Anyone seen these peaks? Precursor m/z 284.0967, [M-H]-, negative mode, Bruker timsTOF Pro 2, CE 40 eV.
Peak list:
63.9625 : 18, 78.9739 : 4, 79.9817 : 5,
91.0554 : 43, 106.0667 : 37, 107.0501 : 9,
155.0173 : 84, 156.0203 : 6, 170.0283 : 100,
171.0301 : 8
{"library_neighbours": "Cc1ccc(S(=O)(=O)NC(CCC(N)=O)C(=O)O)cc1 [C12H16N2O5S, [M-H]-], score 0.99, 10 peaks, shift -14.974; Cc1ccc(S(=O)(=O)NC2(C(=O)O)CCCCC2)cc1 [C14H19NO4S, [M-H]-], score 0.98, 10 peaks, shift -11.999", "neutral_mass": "285.1035", "formula": "C13H19NO4S", "precursor_ion": "C13H18NO4S-", "fragments": "170.0283 C7H8NO2S-, 155.0173 C7H7O2S-, 91.0554 C7H7-, 79.9817 H2NO2S-, 63.9625 O2S-", "smiles": "OC(=O)C(CC(C)C)NS(=O)(=O)c1ccc(C)cc1"}
